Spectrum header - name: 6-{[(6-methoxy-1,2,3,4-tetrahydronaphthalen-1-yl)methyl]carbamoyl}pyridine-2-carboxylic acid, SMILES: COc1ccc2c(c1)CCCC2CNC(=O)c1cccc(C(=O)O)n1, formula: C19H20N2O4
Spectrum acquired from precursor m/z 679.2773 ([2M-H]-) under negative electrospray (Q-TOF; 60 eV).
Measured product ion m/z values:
121.040 | 99 = C6H5N2O-; 135.056 | 101 = C7H7N2O-; 143.086 | 278 = C11H11-; 159.081 | 41 = C11H11O-; 265.136 | 101 = C17H17N2O-; 295.147 | 999 = C18H19N2O2-; 339.136 | 44 = C19H19N2O4-
